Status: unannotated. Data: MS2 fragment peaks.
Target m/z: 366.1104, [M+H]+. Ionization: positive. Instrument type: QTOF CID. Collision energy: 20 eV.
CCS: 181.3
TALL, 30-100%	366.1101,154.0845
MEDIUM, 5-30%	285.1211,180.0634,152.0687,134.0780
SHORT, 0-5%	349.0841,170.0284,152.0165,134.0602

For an [M+H]+ ion, the uncharged species has mass 366.1104 - 1.0073 = 365.1031 Da.
Accurate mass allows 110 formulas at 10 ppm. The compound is C14H18F3N3O3S (+2.8 ppm, 6 rings plus double bonds).
Fragment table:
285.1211 C14H16F3N2O+, loss of H3NO2S
180.0634 C7H9F3NO+, loss of C7H10N2O2S
154.0845 C6H11F3N+, loss of C8H8N2O3S
152.0687 C6H9F3N+, loss of C8H10N2O3S
134.0780 C6H10F2N+, loss of C8H9FN2O3S
Substructure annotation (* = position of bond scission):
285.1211 *c1cccc(CNC(=O)N2CCC(C(F)(F)F)CC2)c1
180.0634 *C(=O)N1CCC(C(F)(F)F)CC1
154.0845 *N1CCC(C(F)(F)F)CC1
152.0687 *N1CCC(C(F)(F)F)CC1
Verdict: NS(=O)(=O)c1cccc(CNC(=O)N2CCC(C(F)(F)F)CC2)c1 (formula C14H18F3N3O3S).
